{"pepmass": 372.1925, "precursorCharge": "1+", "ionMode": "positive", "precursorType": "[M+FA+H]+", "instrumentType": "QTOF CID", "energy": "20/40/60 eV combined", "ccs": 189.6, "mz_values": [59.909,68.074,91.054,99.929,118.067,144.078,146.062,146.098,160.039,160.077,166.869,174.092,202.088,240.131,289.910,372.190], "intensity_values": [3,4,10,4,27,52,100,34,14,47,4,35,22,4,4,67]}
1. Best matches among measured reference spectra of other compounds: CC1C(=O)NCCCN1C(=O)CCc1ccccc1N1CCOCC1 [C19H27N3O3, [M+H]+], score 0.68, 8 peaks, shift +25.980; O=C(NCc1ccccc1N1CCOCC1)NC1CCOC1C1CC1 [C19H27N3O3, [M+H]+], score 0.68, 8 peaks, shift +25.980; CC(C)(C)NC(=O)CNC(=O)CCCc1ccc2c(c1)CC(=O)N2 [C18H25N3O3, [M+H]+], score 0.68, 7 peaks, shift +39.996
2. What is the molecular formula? C19H23N3O2
3. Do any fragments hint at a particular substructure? 91.054 = benzyl/tropylium
4. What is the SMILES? Cn1cncc1C1CC(NC(=O)C2CC2c2ccccc2)CCO1
5. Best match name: N-[2-(1-methyl-1H-imidazol-5-yl)oxan-4-yl]-2-phenylcyclopropane-1-carboxamide
